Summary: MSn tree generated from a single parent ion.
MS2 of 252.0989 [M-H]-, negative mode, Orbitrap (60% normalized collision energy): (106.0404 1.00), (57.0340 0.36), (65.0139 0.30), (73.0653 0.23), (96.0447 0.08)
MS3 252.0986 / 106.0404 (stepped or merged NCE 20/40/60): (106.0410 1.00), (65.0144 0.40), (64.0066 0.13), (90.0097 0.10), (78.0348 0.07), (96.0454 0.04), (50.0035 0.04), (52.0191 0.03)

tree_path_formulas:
C11H14N3O4-, minus C6H10O4 gives C5H4N3-
1. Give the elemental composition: C11H15N3O4
2. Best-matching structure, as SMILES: CC(C)(C)OC(=O)N1Cc2[nH]ncc2C1C(=O)O
3. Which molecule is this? (R)-5-(TERT-BUTOXYCARBONYL)-2,4,5,6-TETRAHYDROPYRROLO[3,4-C]PYRAZOLE-4-CARBOXYLIC ACID
